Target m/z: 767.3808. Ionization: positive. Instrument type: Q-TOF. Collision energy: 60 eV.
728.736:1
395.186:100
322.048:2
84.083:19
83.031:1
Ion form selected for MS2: [2M+Na]+. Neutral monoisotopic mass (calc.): 372.1962. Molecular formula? C20H25FN4O2. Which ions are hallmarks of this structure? 84.083 = tetrahydropyridinium (piperidine type). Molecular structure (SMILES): CC1(C)CC(NC(=O)N2CCC(c3cn[nH]c3)CC2)c2ccc(F)cc2O1.
